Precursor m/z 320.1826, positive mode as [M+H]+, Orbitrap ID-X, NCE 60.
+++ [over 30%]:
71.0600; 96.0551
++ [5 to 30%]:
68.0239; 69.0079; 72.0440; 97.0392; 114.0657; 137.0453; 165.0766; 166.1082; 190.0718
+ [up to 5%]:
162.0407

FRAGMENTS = 166.1082 C7H12N5+; 165.0766 C7H9N4O+; 137.0453 C5H5N4O+; 97.0392 C4H5N2O+
FORMULA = C14H21N7O2
SMILES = CCCOc1ccc(Oc2nc(NCC)nc(N(C)C)n2)nn1
